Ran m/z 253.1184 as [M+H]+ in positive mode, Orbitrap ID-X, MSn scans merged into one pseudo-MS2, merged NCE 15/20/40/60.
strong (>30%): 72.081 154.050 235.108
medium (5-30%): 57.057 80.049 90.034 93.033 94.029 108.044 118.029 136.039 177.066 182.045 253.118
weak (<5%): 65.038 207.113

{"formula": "C12H16N2O4", "smiles": "Cc1nc(C(=O)N(C)CC(C)O)ccc1C(=O)O"}
